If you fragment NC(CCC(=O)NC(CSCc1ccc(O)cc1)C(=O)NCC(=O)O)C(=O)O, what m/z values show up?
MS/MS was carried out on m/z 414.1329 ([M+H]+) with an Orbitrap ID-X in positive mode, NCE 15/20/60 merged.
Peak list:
mz,intensity
58.9948,11
76.0213,73
84.0441,17
107.0489,79
116.0163,21
130.0498,5
142.0321,7
144.0114,8
162.0219,10
179.0484,100
182.0634,8
233.0591,15
285.0906,24
308.0912,41
339.1008,4
414.1327,18
